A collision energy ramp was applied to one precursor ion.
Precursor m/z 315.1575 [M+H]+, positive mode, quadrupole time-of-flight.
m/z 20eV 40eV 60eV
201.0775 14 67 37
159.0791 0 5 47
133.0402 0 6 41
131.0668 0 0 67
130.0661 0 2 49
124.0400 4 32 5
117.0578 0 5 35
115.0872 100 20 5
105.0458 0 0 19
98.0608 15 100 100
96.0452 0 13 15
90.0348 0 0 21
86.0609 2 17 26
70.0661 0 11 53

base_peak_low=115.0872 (C5H11N2O+); base_peak_high=98.0608 (C5H8NO+)
1. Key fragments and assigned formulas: 201.0775 C10H9N4O+, 133.0402 C7H5N2O+, 124.0400 C6H6NO2+, 115.0872 C5H11N2O+, 105.0458 C6H5N2+, 98.0608 C5H8NO+, 96.0452 C5H6NO+, 90.0348 C6H4N+
2. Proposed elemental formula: C15H18N6O2
3. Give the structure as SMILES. NC(=O)C1CCN(C(=O)NCc2ccnc(-n3cccn3)c2)C1
